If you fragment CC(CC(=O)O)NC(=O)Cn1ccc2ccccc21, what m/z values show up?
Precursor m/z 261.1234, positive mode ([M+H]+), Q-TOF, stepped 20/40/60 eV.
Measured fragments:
> 30 %: 130.066 [C9H8N+]. 5–30 %: 77.039 [C6H5+] 103.055 201.103 [C12H13N2O+] 243.113 [C14H15N2O2+]. ≤ 5 %: 69.034 [C4H5O+] 128.050 [C9H6N+] 144.081 158.060 [C10H8NO+] 173.107 [C11H13N2+] 261.124 [C14H17N2O3+].
Ion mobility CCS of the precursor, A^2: 160.2
